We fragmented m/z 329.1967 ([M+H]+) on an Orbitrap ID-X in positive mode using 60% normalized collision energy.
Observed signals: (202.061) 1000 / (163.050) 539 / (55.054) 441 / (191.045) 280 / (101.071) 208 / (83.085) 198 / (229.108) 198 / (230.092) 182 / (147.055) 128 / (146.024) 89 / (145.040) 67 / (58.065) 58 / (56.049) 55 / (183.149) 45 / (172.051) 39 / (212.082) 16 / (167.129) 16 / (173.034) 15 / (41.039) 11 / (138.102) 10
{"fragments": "229.108 C12H13N4O+, 202.061 C10H8N3O2+, 101.071 C4H9N2O+, 83.085 C6H11+, 55.054 C4H7+", "formula": "C18H24N4O2", "rdbe": "9", "groups": "amide; secondary amine; benzene ring; pyrimidine", "smiles": "O=C(NCCCNC1CCCCC1)c1nc(=O)c2ccccc2[nH]1"}
